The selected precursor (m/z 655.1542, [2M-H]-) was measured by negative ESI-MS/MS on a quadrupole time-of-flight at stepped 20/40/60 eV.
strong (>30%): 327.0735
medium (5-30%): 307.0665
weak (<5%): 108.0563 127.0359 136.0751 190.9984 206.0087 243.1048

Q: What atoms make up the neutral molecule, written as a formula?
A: C13H14F2N4O2S
Q: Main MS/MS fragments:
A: 108.0563 C5H6N3-
Q: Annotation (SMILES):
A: C1CC(c2nnc[nH]2)CN1S(=O)(=O)c1cc(F)c(C)cc1F
